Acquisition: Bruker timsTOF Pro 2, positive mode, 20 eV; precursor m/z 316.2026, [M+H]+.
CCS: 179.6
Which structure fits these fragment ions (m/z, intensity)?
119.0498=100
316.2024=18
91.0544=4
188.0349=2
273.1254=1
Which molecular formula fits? C18H25N3O2. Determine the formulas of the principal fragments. 119.0498 C8H7O+, 91.0544 C7H7+. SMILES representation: Cc1ccccc1C(=O)N1CCN2C(=O)N(CC(C)C)CC2C1.
